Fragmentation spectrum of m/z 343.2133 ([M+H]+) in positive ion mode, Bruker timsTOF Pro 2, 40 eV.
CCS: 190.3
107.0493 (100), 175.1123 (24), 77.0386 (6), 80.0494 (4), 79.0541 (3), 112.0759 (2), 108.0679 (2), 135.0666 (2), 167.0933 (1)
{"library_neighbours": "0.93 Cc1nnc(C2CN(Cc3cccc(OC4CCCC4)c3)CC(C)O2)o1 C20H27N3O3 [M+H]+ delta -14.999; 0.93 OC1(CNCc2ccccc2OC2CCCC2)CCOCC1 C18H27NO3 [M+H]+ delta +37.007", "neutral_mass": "342.2056", "formula": "C19H26N4O2", "fragments": "175.1123 C12H15O+, 107.0493 C7H7O+, 80.0494 C5H6N+, 79.0541 C6H7+, 77.0386 C6H5+", "smiles": "COC1CN(Cc2cccc(OC3CCCC3)c2)CC1c1c[nH]nn1"}
